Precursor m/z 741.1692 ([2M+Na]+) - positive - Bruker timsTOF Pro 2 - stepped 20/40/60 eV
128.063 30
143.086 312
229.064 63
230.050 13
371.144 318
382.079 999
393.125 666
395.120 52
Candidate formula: C15H13F4N3O3. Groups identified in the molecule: amide, methoxy, benzene ring, pyrazole, trifluoromethyl, aryl fluoride. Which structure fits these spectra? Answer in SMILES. COc1ccc(C(NC(=O)c2cc3n(n2)CCO3)C(F)(F)F)cc1F.
